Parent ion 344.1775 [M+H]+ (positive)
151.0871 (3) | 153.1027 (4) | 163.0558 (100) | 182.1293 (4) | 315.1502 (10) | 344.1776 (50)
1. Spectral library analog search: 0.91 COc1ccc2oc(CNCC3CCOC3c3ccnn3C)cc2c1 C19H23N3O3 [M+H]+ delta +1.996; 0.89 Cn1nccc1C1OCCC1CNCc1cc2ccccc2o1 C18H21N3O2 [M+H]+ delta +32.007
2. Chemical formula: C19H22FN3O2
3. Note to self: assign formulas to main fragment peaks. 315.1502 C18H20FN2O2+, 182.1293 C9H16N3O+, 163.0558 C10H8FO+, 153.1027 C8H13N2O+
4. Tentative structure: Cc1c(CNCC2CCOC2c2ccnn2C)oc2ccc(F)cc12
5. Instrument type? Bruker timsTOF Pro 2
6. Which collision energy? 20 eV
7. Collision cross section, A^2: 173.2
